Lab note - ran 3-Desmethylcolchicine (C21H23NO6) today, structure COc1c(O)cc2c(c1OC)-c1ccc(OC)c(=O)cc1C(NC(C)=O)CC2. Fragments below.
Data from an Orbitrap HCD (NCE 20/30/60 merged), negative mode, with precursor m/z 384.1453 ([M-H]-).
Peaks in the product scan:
58.0291/0.11 <C2H4NO->
224.0469/0.09 <C14H8O3->
252.0413/0.18 <C15H8O4->
269.0319/0.15
280.0366/0.44
283.0472/0.06
296.0556/0.11
311.0788/0.17 <C17H13NO5->
339.0735/0.21 <C18H13NO6->
354.0969/0.87 <C19H16NO6->
369.1202/0.67 <C20H19NO6->
384.1437/1.00 <C21H22NO6->
